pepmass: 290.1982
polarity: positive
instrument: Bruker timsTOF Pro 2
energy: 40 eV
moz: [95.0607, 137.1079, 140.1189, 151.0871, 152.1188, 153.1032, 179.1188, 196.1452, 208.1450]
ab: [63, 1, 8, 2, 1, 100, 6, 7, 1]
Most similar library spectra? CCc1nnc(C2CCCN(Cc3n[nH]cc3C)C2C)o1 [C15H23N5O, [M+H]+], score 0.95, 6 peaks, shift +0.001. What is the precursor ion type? [M+H]+. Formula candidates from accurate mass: C12H24FN5O2 (-1.7 ppm), C15H23N5O (+2.3 ppm), C13H28N3O2P (-3.4 ppm), C14H28ClN3O (-4.0 ppm), C10H23F4N5 (+6.8 ppm); 8 CHNOPSFCl formulas within 10 ppm. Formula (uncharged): C15H23N5O. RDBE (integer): 7. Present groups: tertiary amine; piperidine; pyrazole. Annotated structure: CCc1nnc(C2CCCN(CCc3cn[nH]c3)C2C)o1.
